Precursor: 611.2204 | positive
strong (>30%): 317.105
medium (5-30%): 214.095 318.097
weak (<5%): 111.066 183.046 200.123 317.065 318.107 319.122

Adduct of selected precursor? [2M+Na]+. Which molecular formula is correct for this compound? C13H18N4O2S. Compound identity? N-methyl-3-(propan-2-yl)-N-[(4H-1,2,4-triazol-3-yl)methyl]benzene-1-sulfonamide. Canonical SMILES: CN(Cc1nnc[nH]1)S(=O)(=O)c1cccc(C(C)C)c1. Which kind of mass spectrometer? Bruker timsTOF Pro 2. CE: 60 eV. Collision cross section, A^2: 251.5.
